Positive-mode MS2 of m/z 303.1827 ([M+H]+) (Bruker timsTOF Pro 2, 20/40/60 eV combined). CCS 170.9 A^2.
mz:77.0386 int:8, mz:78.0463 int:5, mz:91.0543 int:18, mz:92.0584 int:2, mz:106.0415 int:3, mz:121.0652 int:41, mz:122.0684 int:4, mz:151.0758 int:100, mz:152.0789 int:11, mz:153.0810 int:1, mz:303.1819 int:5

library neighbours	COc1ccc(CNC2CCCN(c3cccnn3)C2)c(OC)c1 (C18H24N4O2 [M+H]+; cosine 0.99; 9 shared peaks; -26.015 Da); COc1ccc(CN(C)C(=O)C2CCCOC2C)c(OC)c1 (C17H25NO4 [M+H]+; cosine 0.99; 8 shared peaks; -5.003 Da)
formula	C16H22N4O2
precursor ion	C16H23N4O2+
smiles	c1cc(OC)cc(OC)c1CNCc1nnc2n1CCCC2
